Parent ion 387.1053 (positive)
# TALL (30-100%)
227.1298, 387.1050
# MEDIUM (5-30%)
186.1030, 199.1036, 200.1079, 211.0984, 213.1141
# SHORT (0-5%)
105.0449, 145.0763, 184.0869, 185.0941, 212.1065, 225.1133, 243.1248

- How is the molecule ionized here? [M+H]+
- Candidate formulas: C17H10N10O2 (-2.1 ppm), C19H19ClN4OS (+3.1 ppm), C11H15ClN10O4 (+3.6 ppm), C9H17ClF2N10OS (+4.2 ppm); 176 CHNOPSFCl formulas within 10 ppm
- Proposed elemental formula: C19H19ClN4OS
- Product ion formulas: 227.1298 C13H15N4+; 225.1133 C13H13N4+; 213.1141 C12H13N4+; 211.0984 C12H11N4+; 186.1030 C11H12N3+; 105.0449 C6H5N2+
- In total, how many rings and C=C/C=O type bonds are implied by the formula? 12
- Annotation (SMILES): Cc1nc(-c2ccncc2)nc(N2CCOC(c3ccc(Cl)s3)C2)c1C
- Instrument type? Bruker timsTOF Pro 2
- CE: 40 eV
- CCS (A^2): 196.1
